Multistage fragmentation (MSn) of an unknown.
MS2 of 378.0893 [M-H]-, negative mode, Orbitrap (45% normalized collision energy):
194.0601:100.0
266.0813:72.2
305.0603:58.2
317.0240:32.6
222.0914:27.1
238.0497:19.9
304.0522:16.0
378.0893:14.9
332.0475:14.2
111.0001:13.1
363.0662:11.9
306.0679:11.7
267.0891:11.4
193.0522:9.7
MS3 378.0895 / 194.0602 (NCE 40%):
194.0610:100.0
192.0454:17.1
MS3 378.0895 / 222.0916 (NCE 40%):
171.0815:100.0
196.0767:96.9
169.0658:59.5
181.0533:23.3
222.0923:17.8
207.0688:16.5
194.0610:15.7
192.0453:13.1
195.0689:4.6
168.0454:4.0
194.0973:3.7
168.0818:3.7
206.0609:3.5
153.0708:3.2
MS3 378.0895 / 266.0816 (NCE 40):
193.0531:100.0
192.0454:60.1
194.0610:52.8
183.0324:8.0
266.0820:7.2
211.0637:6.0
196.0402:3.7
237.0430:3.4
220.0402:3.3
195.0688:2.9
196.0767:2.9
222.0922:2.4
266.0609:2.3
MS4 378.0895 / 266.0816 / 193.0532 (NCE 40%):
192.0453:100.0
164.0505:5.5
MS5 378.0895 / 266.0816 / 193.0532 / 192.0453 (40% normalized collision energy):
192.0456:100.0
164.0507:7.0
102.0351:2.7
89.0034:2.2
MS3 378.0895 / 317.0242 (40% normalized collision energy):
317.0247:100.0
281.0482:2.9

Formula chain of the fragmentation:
C22H17ClNO3-, minus C9H9ClO2 gives C13H8NO-
C22H17ClNO3-, minus C7H5ClO2 gives C15H12NO-
C22H17ClNO3-, minus C6H5Cl gives C16H12NO3-, minus C3H5O2 gives C13H7NO-, minus H gives C13H6NO-
1. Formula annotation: C22H18ClNO3
2. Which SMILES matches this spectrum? C(=O)(OCC)C1=C(C)NC2=C(C(=O)c3ccccc32)C1c1cccc(Cl)c1
